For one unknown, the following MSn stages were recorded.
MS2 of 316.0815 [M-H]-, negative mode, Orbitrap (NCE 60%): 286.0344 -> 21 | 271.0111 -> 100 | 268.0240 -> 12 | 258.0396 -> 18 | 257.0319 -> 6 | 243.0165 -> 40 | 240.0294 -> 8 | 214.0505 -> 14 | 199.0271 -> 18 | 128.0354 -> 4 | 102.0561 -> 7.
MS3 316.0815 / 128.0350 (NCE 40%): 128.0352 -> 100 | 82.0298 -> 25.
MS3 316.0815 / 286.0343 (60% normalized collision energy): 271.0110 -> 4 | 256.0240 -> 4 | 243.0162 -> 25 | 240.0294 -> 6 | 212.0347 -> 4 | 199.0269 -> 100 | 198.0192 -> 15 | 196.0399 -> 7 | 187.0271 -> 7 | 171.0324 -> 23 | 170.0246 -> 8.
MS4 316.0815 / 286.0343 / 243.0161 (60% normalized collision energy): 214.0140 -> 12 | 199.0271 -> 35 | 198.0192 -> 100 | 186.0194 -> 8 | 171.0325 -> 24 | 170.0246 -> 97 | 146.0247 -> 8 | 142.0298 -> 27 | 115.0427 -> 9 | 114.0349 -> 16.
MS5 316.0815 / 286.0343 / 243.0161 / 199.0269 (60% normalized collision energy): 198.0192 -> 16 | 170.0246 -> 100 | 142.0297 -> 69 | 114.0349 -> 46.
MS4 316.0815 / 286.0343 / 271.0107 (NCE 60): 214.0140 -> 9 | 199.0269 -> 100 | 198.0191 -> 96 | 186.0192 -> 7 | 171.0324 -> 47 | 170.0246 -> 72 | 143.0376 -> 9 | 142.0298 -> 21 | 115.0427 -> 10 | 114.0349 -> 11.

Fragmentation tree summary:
C16H14NO6-, minus C2H6 gives C14H8NO6-, minus C2H3O gives C12H5NO5-, minus CO2 gives C11H5NO3-
C16H14NO6-, minus C2H6 gives C14H8NO6-, minus CH3 gives C13H5NO6-
Molecular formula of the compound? C16H15NO6
What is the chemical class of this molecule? Organoheterocyclic compounds > Quinolines and derivatives > Benzoquinolines
Name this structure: buxifoliadine-H
Best-matching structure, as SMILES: COc1c(O)ccc2c(=O)c3c(O)cc(O)c(OC)c3n(C)c12
Reported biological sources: Atalantia buxifolia
